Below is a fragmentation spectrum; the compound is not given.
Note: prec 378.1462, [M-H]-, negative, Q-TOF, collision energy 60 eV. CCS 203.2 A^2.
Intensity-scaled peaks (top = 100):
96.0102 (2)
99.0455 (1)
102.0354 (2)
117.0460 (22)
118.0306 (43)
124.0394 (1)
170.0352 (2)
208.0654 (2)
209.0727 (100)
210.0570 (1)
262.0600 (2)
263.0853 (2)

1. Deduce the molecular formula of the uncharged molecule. C21H21N3O4
2. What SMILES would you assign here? COC(=O)N1CCCC(C(=O)Nc2ccc(-c3nc4ccccc4o3)cc2)C1
